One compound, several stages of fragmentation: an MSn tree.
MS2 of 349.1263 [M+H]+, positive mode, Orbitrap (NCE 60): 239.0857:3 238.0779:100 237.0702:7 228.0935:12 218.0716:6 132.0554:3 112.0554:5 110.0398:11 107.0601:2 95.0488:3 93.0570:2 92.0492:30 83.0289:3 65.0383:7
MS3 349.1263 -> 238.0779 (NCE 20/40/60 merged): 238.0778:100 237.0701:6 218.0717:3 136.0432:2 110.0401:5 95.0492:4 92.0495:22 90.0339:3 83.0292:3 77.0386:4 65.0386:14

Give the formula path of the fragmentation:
C20H15F2N4+ -(C6H6FN)-> C14H9FN3+
Provide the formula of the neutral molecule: C20H14F2N4
Which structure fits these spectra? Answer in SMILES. c1cc(F)ccc1Nc1nc2ccccc2nc1Nc1ccc(F)cc1
